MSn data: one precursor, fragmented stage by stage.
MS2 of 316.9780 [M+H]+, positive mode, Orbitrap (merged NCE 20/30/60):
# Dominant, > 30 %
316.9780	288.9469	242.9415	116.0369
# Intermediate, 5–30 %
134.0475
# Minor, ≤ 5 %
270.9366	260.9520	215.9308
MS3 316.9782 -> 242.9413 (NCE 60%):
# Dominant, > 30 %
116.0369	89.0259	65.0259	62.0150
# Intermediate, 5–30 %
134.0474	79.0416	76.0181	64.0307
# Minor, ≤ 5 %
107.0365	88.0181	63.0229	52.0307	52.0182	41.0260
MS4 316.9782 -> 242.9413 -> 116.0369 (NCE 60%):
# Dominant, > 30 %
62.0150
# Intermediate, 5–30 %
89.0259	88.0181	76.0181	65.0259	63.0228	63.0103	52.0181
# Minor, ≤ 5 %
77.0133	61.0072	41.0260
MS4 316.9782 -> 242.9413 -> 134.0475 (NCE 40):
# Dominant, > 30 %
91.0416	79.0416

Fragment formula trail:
C10H10IN2O2+ -(C3H6O2)-> C7H4IN2+ -(I)-> C7H4N2+
1. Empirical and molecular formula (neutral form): C10H9IN2O2
2. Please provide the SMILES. CCOC(=O)c1cccn2c(I)cnc12
